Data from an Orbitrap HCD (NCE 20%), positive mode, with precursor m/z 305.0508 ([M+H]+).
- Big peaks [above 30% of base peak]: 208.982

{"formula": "C15H13ClN2OS", "groups": "benzene ring; thiophene; pyrazole; aryl chloride", "smiles": "Cc1ccc2c(Cl)c(C(=O)n3nc(C)cc3C)sc2c1", "name": "(3-chloro-6-methyl-1-benzothiophen-2-yl)(3,5-dimethyl-1H-pyrazol-1-yl)methanone"}
